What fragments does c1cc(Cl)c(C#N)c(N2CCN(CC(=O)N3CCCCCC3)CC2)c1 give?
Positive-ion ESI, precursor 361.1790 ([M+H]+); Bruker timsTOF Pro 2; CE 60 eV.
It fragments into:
DOMINANT [> 30 %]: 156.069 [C10H8N2+], 163.007 [C8H4ClN2+], 191.038 [C10H8ClN2+], 219.056
INTERMEDIATE [5–30 %]: 155.061, 204.033 [C10H7ClN3+]
